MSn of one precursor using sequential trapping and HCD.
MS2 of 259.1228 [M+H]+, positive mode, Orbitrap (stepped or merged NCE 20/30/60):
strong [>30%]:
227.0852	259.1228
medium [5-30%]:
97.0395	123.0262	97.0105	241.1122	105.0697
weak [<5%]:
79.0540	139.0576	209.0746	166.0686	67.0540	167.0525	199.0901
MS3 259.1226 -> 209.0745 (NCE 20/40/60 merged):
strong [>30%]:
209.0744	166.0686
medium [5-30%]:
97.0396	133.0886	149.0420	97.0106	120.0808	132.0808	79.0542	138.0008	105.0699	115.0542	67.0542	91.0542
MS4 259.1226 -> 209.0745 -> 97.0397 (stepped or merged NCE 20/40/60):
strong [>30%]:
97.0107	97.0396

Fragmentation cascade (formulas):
C10H19N4O2S+ -(H6N2O)-> C10H13N2OS+ -(C6H8S)-> C4H5N2O+
Formula	C10H18N4O2S
Smiles	NNC(=O)CCCCC1SCC2NC(=O)NC21
